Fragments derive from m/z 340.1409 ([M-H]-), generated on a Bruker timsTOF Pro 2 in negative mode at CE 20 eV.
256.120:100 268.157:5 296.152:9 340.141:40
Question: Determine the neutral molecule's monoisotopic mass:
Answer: 341.1488
Question: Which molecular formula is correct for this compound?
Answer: C17H19N5O3
Question: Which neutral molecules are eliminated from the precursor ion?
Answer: CO2 (carbon dioxide) to 296.152
Question: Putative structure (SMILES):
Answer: O=C(O)c1ccc(C(=O)N2CCCC(c3nncn3C3CC3)C2)nc1
